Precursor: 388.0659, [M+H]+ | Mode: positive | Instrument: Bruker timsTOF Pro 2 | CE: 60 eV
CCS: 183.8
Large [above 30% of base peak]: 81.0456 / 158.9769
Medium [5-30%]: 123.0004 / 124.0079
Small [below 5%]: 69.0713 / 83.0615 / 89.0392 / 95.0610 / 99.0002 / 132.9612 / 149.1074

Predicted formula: C16H19Cl2N3O2S
Structure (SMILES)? O=S(=O)(Cc1c(Cl)cccc1Cl)NCc1ccn(C2CCCC2)n1
What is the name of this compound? N-[(1-cyclopentyl-1H-pyrazol-3-yl)methyl]-1-(2,6-dichlorophenyl)methanesulfonamide
